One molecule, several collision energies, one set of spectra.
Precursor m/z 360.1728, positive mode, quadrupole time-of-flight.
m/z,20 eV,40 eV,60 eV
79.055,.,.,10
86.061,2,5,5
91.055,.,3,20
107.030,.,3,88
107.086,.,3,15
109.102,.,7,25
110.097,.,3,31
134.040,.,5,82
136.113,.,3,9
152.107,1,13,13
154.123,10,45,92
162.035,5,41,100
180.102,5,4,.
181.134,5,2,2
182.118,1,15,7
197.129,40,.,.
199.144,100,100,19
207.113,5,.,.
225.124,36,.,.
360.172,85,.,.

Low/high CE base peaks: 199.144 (C10H19N2O2+) / 162.035 (C9H5FNO+).
ADDUCT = [M+H]+
FORMULA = C19H22FN3O3
SMILES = NC(=O)C1CCC(C2CCN(C(=O)c3cc4c(F)cccc4[nH]3)CC2)O1
NAME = (2R,5S)-5-[1-(4-fluoro-1H-indole-2-carbonyl)piperidin-4-yl]oxolane-2-carboxamide
